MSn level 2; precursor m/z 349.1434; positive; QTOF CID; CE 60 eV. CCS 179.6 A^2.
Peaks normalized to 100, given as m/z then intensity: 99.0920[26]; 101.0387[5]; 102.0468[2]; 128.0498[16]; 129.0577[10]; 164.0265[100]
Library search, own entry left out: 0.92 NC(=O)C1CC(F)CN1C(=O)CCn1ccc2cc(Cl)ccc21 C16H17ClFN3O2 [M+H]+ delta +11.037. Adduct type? [M+H]+. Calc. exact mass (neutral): 348.1353. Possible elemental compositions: C17H21ClN4O2 (+2.4 ppm), C13H27Cl2FN2O3 (-6.2 ppm), C9H22F2N6O4S (-8.6 ppm), C11H26Cl2N4O4 (+8.7 ppm), C10H26ClN4O5P (+9.2 ppm); 81 CHNOPSFCl formulas within 10 ppm. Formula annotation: C17H21ClN4O2. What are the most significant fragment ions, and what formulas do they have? 164.0265 C9H7ClN+, 129.0577 C9H7N+, 128.0498 C9H6N+, 101.0387 C8H5+, 99.0920 C5H11N2+. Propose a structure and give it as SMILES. CNC(=O)CN1CCN(C(=O)Cc2c[nH]c3ccc(Cl)cc23)CC1.
